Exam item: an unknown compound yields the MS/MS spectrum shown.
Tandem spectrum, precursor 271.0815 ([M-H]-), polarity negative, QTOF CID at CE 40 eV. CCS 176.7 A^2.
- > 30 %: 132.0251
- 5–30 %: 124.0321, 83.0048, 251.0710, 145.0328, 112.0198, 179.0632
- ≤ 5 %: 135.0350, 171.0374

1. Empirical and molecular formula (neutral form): C11H11F3N4O
2. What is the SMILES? COc1ccc(F)cc1CNc1nnc(C(F)F)[nH]1
